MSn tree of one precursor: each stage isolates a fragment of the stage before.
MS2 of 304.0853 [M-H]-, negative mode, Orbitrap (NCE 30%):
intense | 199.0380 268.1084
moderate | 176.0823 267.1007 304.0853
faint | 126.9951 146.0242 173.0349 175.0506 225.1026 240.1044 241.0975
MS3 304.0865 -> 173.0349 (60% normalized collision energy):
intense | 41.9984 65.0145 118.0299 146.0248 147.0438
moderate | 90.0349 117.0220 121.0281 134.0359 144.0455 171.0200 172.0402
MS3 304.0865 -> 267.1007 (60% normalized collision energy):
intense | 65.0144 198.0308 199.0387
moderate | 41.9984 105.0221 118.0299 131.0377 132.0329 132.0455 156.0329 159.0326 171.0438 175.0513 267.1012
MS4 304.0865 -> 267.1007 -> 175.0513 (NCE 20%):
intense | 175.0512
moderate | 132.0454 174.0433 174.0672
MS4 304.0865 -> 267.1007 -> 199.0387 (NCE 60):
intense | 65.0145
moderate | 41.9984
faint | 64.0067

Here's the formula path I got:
C15H15ClN3O2- -(ClH2)-> C15H13N3O2- -(C5H8)-> C10H5N3O2-
{"formula": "C15H16ClN3O2", "smiles": "O=C(Nc1cc(C2CCCC2)[nH]n1)c1cc(O)ccc1Cl", "name": "2-chloro-N-(5-cyclopentyl-1H-pyrazol-3-yl)-5-hydroxybenzamide"}
